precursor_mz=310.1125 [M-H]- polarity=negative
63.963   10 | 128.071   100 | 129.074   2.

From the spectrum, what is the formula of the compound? C15H21NO4S. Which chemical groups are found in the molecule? carboxylic acid, sulfonamide, benzene ring, piperidine. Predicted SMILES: Cc1ccc(CS(=O)(=O)N2CCCCC2C(=O)O)cc1C. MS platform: Bruker timsTOF Pro 2. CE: 60 eV.
